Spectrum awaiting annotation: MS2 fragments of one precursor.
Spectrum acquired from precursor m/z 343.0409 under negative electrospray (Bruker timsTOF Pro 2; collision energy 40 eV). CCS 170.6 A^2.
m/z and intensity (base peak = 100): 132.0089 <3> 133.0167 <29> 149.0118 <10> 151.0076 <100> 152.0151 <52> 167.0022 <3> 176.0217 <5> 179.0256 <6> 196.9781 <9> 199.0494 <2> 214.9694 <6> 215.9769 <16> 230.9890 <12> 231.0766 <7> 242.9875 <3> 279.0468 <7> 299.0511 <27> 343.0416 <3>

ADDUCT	[M-H]-
FORMULA	C13H13FN2O6S
SMILES	CC1CN(S(=O)(=O)c2cc3oc(=O)[nH]c3cc2F)CC1C(=O)O
NAME	rac-(3R,4R)-1-[(5-fluoro-2-oxo-2,3-dihydro-1,3-benzoxazol-6-yl)sulfonyl]-4-methylpyrrolidine-3-carboxylic acid
